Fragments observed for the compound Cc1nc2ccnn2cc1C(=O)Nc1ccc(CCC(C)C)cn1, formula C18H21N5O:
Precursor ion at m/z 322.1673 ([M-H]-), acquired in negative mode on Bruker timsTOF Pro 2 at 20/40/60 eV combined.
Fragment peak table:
BIG PEAKS, over 30%: 132.0566 [C7H6N3-],322.1681 [C18H20N5O-]
MID-SIZE PEAKS, 5 to 30%: 104.0509 [C7H6N-]
SMALL PEAKS, up to 5%: 163.1240 [C10H15N2-],279.1619
